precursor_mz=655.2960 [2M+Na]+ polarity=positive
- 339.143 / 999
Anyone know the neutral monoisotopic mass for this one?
316.1535
Determine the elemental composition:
C16H20N4O3
Q: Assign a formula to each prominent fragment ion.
339.143 C16H20N4NaO3+
Instrument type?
Bruker timsTOF Pro 2
Which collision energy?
stepped 20/40/60 eV
CCS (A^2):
282.6
